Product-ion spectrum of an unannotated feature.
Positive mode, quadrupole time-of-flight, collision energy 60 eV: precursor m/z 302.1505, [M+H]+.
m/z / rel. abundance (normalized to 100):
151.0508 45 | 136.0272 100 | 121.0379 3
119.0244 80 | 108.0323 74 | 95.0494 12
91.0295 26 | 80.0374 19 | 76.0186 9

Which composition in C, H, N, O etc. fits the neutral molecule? C16H19N3O3. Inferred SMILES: COc1ccc(NC(=O)N(Cc2ccc(C)o2)C2CC2)cn1. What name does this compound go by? 3-cyclopropyl-1-(6-methoxypyridin-3-yl)-3-[(5-methylfuran-2-yl)methyl]urea.
